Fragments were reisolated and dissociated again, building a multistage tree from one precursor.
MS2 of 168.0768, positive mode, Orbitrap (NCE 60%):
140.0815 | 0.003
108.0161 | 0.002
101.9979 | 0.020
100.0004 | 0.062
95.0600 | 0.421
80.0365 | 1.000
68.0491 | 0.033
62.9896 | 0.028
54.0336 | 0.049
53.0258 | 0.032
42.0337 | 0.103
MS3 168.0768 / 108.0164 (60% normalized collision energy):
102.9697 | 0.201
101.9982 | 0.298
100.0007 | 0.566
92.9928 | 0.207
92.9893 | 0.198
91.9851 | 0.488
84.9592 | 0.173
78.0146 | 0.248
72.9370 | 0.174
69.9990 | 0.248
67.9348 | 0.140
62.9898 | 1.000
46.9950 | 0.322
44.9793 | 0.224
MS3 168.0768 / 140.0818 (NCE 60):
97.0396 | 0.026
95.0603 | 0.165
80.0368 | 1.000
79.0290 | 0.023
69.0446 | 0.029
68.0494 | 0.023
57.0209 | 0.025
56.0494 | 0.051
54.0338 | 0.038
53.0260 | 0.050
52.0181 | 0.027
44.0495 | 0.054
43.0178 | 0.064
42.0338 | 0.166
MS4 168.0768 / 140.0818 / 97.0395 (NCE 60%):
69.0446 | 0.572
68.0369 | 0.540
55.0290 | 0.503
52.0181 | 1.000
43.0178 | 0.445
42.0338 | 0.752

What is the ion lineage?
C7H10N3O2+, minus CO gives C6H10N3O+, minus C2H5N gives C4H5N2O+
- PRECURSOR_TYPE: [M+H]+
- Top-ranked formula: C7H9N3O2
- SMILES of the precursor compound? CN(C)c1cnc(C(=O)O)cn1
